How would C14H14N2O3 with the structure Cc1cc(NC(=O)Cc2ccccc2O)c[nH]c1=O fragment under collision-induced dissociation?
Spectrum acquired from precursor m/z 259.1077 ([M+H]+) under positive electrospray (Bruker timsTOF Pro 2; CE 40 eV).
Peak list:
strong (>30%): 125.0714 [C6H9N2O+] 107.0611 [C6H7N2+] 107.0499 [C7H7O+]
medium (5-30%): 119.0602 [C7H7N2+] 108.0437 [C6H6NO+] 93.0457 [C5H5N2+] 80.0505 [C5H6N+] 79.0549 [C6H7+]
